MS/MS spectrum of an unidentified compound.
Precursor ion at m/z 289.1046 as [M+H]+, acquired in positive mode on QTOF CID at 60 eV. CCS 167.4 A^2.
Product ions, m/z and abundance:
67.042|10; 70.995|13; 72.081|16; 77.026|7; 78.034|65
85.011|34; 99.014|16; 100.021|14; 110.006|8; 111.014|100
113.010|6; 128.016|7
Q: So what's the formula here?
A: C12H20N2O2S2
Q: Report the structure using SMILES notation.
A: CCN(CC)S(=O)(=O)c1ccc(SC(C)C)nc1
Q: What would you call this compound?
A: N,N-diethyl-6-(propan-2-ylsulfanyl)pyridine-3-sulfonamide
